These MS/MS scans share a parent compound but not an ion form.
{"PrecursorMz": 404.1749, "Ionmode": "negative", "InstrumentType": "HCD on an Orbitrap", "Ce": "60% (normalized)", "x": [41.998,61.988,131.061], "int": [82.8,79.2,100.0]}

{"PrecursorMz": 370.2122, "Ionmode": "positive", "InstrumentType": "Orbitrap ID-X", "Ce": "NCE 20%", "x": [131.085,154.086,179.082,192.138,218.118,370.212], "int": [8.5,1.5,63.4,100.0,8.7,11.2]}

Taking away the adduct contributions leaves 369.2055 from 404.1749 as [M+Cl]-, 369.2049 from 370.2122 as [M+H]+.
FORMULA: C21H27N3O3
FRAGMENTS: from the [M+H]+ precursor, 218.118 C13H16NO2+; 192.138 C12H18NO+; 179.082 C9H11N2O2+; 131.085 C10H11+
NAME: 2-(2-phenylethyl)-N-[(4,5,6,7-tetrahydro-1,2-benzoxazol-3-yl)methyl]morpholine-4-carboxamide
SMILES: O=C(NCc1noc2c1CCCC2)N1CCOC(CCc2ccccc2)C1
